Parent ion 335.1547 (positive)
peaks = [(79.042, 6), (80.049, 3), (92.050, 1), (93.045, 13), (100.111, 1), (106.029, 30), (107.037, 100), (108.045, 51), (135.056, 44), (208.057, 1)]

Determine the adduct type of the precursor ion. [M+H]+
Which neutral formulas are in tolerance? C13H23FN4O3S (-0.2 ppm), C16H22N4O2S (+3.2 ppm), C20H24ClFO (-7.6 ppm), C9H19FN10OS (+7.8 ppm), C13H23F5N2S (-8.3 ppm); 52 CHNOPSFCl formulas within 10 ppm
What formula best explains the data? C16H22N4O2S
What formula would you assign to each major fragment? 108.045 C6H6NO+, 79.042 C5H5N+
Double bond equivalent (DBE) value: 8
Give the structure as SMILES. Cc1occc1-c1nnc(SCC(=O)N2CCC(C)CC2)n1C
Instrument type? Bruker timsTOF Pro 2
Energy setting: 60 eV
CCS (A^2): 256.8
